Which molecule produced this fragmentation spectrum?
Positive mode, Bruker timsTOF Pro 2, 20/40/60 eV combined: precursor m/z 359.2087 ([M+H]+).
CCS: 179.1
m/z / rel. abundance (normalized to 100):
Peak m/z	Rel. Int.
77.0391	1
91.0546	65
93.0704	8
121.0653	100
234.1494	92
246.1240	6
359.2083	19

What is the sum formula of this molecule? C19H26N4O3. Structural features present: methoxy; tertiary amine; benzene ring. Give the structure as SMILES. COc1ccccc1CN(Cc1nnc2n1CCOC2)CC1CCCO1.
